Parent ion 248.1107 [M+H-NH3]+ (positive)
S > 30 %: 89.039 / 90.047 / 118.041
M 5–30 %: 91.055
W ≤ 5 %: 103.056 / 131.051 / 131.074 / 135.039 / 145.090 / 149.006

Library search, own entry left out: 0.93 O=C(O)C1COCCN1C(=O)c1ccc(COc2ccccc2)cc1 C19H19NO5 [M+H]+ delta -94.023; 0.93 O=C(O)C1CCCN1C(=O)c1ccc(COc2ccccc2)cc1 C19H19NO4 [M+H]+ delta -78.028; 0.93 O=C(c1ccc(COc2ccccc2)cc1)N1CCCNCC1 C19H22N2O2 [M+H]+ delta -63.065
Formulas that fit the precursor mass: C14H20N2OS (+1.3 ppm), C12H22FO3P (+3.5 ppm), C7H17FN8S (+7.1 ppm), C10H20N2O6 (-8.2 ppm); 17 CHNOPSFCl formulas within 10 ppm
Neutral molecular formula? C14H20N2OS
Groups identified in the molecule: amide; primary amine; thioether; benzene ring; pyrrolidine
Assigned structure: CSCc1ccc(C(=O)N2CCCC2CN)cc1
MS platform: Bruker timsTOF Pro 2
Which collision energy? 60 eV
CCS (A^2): 157.7
